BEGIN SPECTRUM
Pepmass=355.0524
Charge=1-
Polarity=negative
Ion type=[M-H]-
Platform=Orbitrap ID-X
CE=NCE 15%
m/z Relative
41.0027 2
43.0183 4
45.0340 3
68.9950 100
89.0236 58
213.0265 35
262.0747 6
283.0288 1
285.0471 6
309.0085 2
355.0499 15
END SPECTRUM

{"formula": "C13H10F6N2O3", "smiles": "CCOC(=O)N1C(=O)c2ccccc2NC1(C(F)(F)F)C(F)(F)F"}
